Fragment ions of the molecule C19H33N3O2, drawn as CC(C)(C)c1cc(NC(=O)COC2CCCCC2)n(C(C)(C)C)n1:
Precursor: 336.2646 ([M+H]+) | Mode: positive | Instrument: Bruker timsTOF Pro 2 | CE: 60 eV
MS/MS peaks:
69.045|4, 83.086|4, 84.056|28, 94.040|7, 96.056|25, 109.064|2, 122.071|16, 124.051|32, 135.080|11, 136.087|18, 137.095|24, 140.119|56, 142.061|2, 150.103|100, 152.119|31, 164.082|2, 165.090|6, 180.113|23, 198.126|4
